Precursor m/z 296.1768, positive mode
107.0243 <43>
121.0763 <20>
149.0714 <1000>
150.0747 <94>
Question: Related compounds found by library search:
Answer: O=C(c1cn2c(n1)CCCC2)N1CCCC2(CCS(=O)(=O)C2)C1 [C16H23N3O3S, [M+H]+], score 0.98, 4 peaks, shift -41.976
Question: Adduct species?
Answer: [M+H]+
Question: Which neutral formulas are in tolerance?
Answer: C15H22FN3O2 (-0.3 ppm), C18H21N3O (+3.6 ppm), C8H19F2N9O (+4.9 ppm), C13H27FNO3P (-5.9 ppm); 14 CHNOPSFCl formulas within 10 ppm
Question: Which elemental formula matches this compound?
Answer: C18H21N3O
Question: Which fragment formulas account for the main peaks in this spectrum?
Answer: 149.0714 C8H9N2O+, 107.0243 C5H3N2O+
Question: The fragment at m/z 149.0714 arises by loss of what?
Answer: C10H13N
Question: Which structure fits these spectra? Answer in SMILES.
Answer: O=C(c1cn2c(n1)CCCC2)N1CC(Cc2ccccc2)C1
Question: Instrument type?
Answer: Bruker timsTOF Pro 2
Question: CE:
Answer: 40 eV
Question: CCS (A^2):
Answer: 176.1
